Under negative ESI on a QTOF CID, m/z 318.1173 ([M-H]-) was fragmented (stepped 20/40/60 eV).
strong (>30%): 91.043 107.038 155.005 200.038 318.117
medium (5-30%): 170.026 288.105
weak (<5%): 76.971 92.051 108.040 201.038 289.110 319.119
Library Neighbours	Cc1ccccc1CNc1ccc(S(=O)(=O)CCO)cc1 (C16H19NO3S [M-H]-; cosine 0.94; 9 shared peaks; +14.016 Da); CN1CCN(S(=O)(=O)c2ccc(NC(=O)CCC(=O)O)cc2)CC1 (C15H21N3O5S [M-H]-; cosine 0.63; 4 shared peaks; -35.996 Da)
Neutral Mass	319.1242
Formula	C17H21NO3S
Fragments	288.105 C16H18NO2S-; 200.038 C8H10NO3S-; 155.005 C6H5NO2S-; 91.043 C6H5N-
Smiles	Cc1cccc(C)c1CNc1ccc(S(=O)(=O)CCO)cc1
